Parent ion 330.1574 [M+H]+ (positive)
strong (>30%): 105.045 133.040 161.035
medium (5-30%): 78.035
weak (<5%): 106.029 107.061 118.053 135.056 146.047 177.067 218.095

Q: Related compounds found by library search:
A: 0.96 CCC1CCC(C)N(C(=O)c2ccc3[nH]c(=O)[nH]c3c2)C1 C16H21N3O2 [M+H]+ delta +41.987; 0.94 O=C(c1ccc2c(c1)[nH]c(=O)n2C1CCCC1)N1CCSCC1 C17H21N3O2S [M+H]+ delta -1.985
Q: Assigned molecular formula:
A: C16H19N5O3
Q: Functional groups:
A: amide; benzene ring; imidazole
Q: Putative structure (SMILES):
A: CCOc1nc2cc(C(=O)NC(C)(C)c3noc(C)n3)ccc2[nH]1
Q: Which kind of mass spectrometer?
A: Bruker timsTOF Pro 2
Q: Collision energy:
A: 60 eV
